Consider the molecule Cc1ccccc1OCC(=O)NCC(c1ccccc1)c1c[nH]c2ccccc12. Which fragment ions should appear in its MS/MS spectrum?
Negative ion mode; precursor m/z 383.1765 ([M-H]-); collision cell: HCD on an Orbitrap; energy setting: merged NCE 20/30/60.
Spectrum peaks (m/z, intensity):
tall (> 30 %)	106.0653 / 107.0494 / 164.0704 / 383.1745
medium (5–30 %)	205.0881 / 220.0750
